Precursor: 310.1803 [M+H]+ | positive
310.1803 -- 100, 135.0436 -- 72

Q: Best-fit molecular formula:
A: C20H23NO2
Q: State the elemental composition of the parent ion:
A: C20H24NO2+
Q: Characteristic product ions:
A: 135.0436 = methylenedioxybenzyl or methoxybenzoyl
Q: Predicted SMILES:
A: COc1ccccc1C(=O)N1CCC(Cc2ccccc2)CC1
Q: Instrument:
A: Orbitrap ID-X
Q: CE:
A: NCE 20%
